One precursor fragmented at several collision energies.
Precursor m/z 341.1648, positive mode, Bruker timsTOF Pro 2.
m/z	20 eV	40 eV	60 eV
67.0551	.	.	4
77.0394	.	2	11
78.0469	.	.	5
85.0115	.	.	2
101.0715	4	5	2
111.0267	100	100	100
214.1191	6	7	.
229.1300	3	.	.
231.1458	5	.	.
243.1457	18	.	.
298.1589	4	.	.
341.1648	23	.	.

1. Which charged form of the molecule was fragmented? [M+H]+
2. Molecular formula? C15H24N4O3S
3. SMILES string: c1csc(CNC(=O)N2CCOC(CN(C)CC(N)=O)C2)c1C
4. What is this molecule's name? 2-{[(carbamoylmethyl)(methyl)amino]methyl}-N-[(3-methylthiophen-2-yl)methyl]morpholine-4-carboxamide
